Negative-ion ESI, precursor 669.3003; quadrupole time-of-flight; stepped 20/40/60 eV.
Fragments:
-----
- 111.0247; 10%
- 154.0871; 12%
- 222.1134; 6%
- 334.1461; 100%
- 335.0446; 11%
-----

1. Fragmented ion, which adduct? [2M-H]-
2. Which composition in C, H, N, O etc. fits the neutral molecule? C18H22FNO4
3. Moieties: carboxylic acid; amide; benzene ring; piperidine; aryl fluoride
4. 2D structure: c1c(F)cccc1OCCCC(=O)N1CCC2(CC1)CC2C(=O)O
